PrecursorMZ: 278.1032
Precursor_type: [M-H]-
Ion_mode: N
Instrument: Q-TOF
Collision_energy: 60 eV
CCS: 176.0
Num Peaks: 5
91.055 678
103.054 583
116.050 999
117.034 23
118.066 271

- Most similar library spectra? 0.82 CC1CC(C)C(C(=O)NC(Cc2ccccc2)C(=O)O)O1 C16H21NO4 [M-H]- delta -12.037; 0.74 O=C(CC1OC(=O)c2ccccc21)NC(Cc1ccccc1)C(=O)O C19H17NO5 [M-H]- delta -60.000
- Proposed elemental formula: C14H17NO5
- What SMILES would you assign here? c1(CC(NC(=O)C2COCCO2)C(=O)O)ccccc1
